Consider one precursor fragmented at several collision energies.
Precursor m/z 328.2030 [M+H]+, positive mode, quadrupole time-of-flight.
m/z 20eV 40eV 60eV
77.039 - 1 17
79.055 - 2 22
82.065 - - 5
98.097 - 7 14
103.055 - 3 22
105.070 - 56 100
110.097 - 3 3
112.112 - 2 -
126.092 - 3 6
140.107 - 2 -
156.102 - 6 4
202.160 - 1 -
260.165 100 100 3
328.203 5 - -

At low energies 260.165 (C16H22NO2+) dominates the spectrum; 105.070 (C8H9+) does so at high energies.
{"fragments": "260.165 C16H22NO2+, 105.070 C8H9+, 103.055 C8H7+, 98.097 C6H12N+, 79.055 C6H7+, 77.039 C6H5+", "formula": "C19H25N3O2", "smiles": "O=C(COCCc1ccccc1)N1CCCCC1Cn1cccn1"}
